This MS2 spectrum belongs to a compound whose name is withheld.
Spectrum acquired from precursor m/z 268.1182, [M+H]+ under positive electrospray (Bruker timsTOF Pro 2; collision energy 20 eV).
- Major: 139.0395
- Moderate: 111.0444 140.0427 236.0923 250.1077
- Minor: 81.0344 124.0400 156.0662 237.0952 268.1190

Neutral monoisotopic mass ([M+H]+): 268.1182 - 1.0073 = 267.1109 Da
Mass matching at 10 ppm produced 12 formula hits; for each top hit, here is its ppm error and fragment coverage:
C13H17NO5 +0.9 ppm, 95%
C11H19F2NO2S +1.7 ppm, 94%
C10H18FNO6 -3.3 ppm, 18%
C14H13N5O -4.1 ppm, 18%
C7H18N5O4P +4.8 ppm, 27%
Coverage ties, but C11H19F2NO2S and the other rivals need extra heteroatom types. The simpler C13H17NO5 is right (+0.9 ppm; RDBE 6).
MS2 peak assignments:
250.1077 C13H16NO4+, loss of water (H2O)
236.0923 C12H14NO4+, loss of methanol (CH4O)
139.0395 C7H7O3+, loss of C6H11NO2
111.0444 C6H7O2+, loss of C7H11NO3
Parts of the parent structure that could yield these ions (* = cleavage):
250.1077 *C(=O)C1CCC(NC(=O)c2ccc(COC)o2)C1
236.0923 *Cc1ccc(C(=O)NC2CCC(C(=O)O)C2)o1
139.0395 *C(=O)c1ccc(COC)o1
111.0444 *c1ccc(COC)o1
Confirmed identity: (1S,3R)-3-[5-(methoxymethyl)furan-2-amido]cyclopentane-1-carboxylic acid, C13H17NO5, COCc1ccc(C(=O)NC2CCC(C(=O)O)C2)o1
